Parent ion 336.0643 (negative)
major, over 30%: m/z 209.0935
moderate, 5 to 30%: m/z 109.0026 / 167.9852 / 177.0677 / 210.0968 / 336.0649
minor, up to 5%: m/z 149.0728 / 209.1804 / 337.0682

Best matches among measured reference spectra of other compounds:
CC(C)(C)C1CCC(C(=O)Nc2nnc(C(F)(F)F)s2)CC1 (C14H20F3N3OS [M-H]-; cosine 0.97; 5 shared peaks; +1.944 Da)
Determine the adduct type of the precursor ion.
[M-H]-
Predicted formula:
C12H14F3N3O3S
Top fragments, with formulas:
167.9852 C3HF3N3S-
Notes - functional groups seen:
ester, amide, methoxy, trifluoromethyl
Name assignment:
methyl 3-{[5-(trifluoromethyl)-1,3,4-thiadiazol-2-yl]carbamoyl}cyclohexane-1-carboxylate
Propose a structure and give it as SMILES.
COC(=O)C1CCCC(C(=O)Nc2nnc(C(F)(F)F)s2)C1
Which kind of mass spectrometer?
Bruker timsTOF Pro 2
Energy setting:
40 eV
Collision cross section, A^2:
175.0
